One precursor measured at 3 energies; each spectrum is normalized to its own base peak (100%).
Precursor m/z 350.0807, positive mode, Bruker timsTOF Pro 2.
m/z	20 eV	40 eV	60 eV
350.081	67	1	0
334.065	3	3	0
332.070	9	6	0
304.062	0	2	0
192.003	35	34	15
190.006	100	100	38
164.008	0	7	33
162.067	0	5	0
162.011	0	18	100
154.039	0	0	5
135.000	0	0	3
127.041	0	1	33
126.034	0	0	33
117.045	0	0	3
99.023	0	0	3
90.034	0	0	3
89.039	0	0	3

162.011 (C9H5ClN+) becomes the base peak at high energy, while 190.006 (C10H5ClNO+) holds that role at low energy.
Adduct	[M+H]+
Fragments	190.006 C10H5ClNO+; 162.011 C9H5ClN+; 127.041 C9H5N+; 126.034 C9H4N+
Formula	C18H12ClN5O
Name	5-chloro-N-[4-(4H-1,2,4-triazol-3-yl)phenyl]quinoline-8-carboxamide
Smiles	O=C(Nc1ccc(-c2nnc[nH]2)cc1)c1ccc(Cl)c2cccnc12
